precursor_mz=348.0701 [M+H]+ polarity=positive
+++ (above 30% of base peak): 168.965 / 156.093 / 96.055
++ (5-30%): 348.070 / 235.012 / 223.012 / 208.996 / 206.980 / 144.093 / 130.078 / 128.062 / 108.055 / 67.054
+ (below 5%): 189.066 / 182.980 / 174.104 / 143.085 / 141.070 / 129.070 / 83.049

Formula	C16H18BrN3O
Fragments	235.012 C12H12Br+; 206.980 C10H8Br+; 168.965 C7H6Br+; 156.093 C12H12+; 96.055 C4H6N3+
Groups	benzene ring, pyrimidine, aryl bromide
Smiles	Brc1cccc(C2(CNc3ncccn3)CCOCC2)c1
Instrument	Orbitrap ID-X
Collision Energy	30% (normalized)
